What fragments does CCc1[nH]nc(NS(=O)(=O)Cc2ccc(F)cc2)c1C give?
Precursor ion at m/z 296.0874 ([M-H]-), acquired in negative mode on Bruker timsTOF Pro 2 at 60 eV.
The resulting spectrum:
strong (>30%): 63.963 [O2S-]
medium (5-30%): 108.056 [C5H6N3-] 108.059 123.080
weak (<5%): 123.084
Ion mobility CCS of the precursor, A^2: 164.2
